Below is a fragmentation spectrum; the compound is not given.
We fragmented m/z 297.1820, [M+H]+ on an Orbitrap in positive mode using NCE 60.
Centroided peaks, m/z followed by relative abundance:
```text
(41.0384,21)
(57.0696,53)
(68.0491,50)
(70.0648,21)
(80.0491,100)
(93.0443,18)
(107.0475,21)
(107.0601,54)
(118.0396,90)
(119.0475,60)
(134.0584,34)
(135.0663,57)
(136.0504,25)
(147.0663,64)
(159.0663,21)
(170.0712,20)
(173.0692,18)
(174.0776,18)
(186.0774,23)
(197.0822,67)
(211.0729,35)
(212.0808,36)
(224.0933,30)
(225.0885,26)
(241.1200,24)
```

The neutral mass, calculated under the [M+H]+ assumption, is 297.1820 - 1.0073 = 296.1747 Da.
Even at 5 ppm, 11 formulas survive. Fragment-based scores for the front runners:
C12H25FN2O5 -0.1 ppm, 34%
C16H20N6 -0.7 ppm, 97%
C8H24N8O2S +1.5 ppm, 43%
C13H21FN6O -4.6 ppm, 68%
Best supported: C16H20N6, mass error -0.7 ppm, RDBE 10.
Identify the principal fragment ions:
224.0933 C12H10N5+, loss of C4H11N
212.0808 C10H8N6+, loss of C6H13
211.0729 C10H7N6+, loss of C6H14
135.0663 C6H7N4+, loss of C10H14N2
134.0584 C6H6N4+, loss of C10H15N2
119.0475 C6H5N3+, loss of C10H16N3
118.0396 C6H4N3+, loss of C10H17N3
107.0601 C6H7N2+, loss of C10H14N4
57.0696 C4H9+, loss of C12H12N6; butyl cation
Substructures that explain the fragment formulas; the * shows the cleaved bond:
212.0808 *Cn1ncc(Nc2ncnc3[nH]ccc23)c1*
211.0729 *Cn1ncc(Nc2ncnc3[nH]ccc23)c1*
135.0663 *Nc1ncnc2[nH]ccc12
134.0584 *Nc1ncnc2[nH]ccc12
The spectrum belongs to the C16H20N6 compound CC(C)Cn1ncc(Nc2ncnc3[nH]ccc23)c1C1CC1.
Isomers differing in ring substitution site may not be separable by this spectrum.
